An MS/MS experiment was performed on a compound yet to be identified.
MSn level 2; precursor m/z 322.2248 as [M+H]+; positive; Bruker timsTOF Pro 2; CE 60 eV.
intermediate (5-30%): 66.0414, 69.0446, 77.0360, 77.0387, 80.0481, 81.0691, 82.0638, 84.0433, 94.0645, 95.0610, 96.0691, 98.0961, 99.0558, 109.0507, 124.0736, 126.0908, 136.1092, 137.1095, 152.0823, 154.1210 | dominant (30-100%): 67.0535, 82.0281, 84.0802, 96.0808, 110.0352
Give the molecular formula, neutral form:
C16H27N5O2
Which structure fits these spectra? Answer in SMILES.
Cc1c(C(=O)NC2CCCC2N2CCC(O)C2)nnn1C(C)C
